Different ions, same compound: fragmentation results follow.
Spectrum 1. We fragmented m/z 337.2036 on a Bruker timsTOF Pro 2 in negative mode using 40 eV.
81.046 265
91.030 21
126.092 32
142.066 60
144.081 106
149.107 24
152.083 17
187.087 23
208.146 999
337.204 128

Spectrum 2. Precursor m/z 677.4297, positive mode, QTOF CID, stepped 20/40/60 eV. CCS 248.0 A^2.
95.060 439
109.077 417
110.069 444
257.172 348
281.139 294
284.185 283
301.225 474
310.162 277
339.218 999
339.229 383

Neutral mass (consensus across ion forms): 338.2109 from 337.2036 as [M-H]-; 338.2112 from 677.4297 as [2M+H]+
1. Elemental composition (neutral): C20H26N4O
2. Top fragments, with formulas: from the [2M+H]+ precursor, 339.218 C20H27N4O+; 281.139 C16H17N4O+; 95.060 C5H7N2+
3. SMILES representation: Cn1cc(C(NC(=O)CCc2c[nH]c3ccccc23)C(C)(C)C)cn1
